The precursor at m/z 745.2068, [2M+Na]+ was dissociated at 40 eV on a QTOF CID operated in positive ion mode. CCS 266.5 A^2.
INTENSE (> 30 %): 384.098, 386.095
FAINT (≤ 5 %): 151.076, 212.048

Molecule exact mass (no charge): 361.1081
Identify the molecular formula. C19H20ClNO4
What's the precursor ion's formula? C38H40Cl2N2NaO8+
Peak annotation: 212.048 C10H11ClNO2+, 151.076 C9H11O2+
What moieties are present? amide; alcohol; methoxy; benzene ring; aryl chloride
Top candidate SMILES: COc1ccccc1C(CO)NC(=O)Cc1cc(Cl)cc2c1OCC2
